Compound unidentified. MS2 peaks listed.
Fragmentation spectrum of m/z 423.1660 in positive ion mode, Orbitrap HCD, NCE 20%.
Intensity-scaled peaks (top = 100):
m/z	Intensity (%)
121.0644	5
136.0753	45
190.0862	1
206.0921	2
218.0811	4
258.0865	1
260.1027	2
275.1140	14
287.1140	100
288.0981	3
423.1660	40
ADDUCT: [M+H]+
NEUTRAL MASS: 422.1590
PRECURSOR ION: C22H23N4O5+
FRAGMENTS: 288.0981 C14H14N3O4+, 287.1140 C14H15N4O3+, 275.1140 C13H15N4O3+, 136.0753 C8H10NO+, 121.0644 C8H9O+
FORMULA: C22H22N4O5
RDBE: 14
GROUPS: amide; lactam; methoxy; benzene ring
SMILES: COc1ccc(N2CC(c3nnc(NC(=O)COc4ccc(C)cc4)o3)CC2=O)cc1
